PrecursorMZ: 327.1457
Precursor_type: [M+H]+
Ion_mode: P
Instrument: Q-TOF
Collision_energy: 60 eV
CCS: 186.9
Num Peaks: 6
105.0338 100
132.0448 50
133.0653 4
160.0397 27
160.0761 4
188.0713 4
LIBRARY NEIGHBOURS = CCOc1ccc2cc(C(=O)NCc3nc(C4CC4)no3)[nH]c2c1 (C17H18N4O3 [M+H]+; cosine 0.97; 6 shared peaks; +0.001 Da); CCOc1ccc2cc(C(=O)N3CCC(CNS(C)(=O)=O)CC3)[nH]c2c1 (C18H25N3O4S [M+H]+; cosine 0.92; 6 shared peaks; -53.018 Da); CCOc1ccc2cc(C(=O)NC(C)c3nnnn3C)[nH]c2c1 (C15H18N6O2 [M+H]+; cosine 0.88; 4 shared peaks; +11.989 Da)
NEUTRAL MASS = 326.1379
CANDIDATE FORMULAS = C17H18N4O3 (+1.6 ppm), C9H19F5N4O3 (+2.1 ppm), C9H22N6O5S (+3.6 ppm), C13H26O7S (-4.6 ppm), C11H23ClN4O5 (+8.4 ppm); 46 CHNOPSFCl formulas within 10 ppm
FORMULA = C17H18N4O3
PRECURSOR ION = C17H19N4O3+
FRAGMENTS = 160.0761 C10H10NO+, 160.0397 C9H6NO2+, 132.0448 C8H6NO+
GROUPS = amide, benzene ring, indole
SMILES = CCOc1ccc2cc(C(=O)NCc3nnc(C4CC4)o3)[nH]c2c1
